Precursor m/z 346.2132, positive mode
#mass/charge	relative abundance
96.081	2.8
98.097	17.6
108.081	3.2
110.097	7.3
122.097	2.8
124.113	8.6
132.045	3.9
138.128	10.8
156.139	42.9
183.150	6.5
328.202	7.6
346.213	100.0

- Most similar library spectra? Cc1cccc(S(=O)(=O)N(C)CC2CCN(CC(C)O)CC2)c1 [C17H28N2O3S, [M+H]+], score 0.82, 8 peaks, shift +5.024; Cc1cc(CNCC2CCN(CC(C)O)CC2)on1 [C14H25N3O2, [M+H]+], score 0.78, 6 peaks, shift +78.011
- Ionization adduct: [M+H]+
- Which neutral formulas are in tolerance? C19H27N3O3 (+2.0 ppm), C9H25F2N9O3 (+3.1 ppm), C13H29F2N3O5 (-4.6 ppm), C17H24FN7 (-5.2 ppm), C24H27NO (-9.7 ppm); 27 CHNOPSFCl formulas within 10 ppm
- Write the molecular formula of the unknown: C19H27N3O3
- Write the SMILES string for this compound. C1CN(CC(C)O)CCC1CN(C)C(=O)COc1ccccc1C#N
- Instrument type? Bruker timsTOF Pro 2
- Energy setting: stepped 20/40/60 eV
- Collision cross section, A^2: 180.3
